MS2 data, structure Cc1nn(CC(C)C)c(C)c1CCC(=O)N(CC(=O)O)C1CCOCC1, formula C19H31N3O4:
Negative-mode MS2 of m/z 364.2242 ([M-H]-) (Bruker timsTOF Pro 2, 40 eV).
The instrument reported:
(72.0447,5)
(95.0604,3)
(108.0809,3)
(156.1031,9)
(158.0818,100)
(205.1351,15)
(236.1764,17)
Collision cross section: 204.2
